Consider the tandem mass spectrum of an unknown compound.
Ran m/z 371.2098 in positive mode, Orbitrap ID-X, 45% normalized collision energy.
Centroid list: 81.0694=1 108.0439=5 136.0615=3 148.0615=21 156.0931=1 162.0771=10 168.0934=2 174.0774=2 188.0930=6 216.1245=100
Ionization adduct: [M+H]+. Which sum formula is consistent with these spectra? C18H23FN8. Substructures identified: aniline nitrogen; piperidine; imidazole; pyrimidine; aryl fluoride. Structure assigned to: 6-ethyl-5-fluoro-N-methyl-N-{[1-(9H-purin-6-yl)piperidin-4-yl]methyl}pyrimidin-4-amine. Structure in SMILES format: CCc1ncnc(N(C)CC2CCN(c3ncnc4nc[nH]c34)CC2)c1F.
